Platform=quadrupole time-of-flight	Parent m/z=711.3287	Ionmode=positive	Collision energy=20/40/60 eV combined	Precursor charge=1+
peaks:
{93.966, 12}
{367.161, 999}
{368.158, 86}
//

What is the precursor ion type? [2M+Na]+
What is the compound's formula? C17H23F3N2O2
